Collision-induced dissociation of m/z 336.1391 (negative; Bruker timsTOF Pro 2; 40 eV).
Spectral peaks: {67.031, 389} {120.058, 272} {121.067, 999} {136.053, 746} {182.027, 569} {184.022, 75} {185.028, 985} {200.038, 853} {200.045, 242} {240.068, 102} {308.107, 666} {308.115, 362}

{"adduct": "[M-H]-", "neutral_losses": "C2H4 (ethylene) to 308.107", "formula": "C16H23N3O3S", "smiles": "c1c(C)c(C)cc(S(=O)(=O)NCCCn2ccnc2)c1OCC", "name": "2-ethoxy-N-[3-(1H-imidazol-1-yl)propyl]-4,5-dimethylbenzene-1-sulfonamide"}
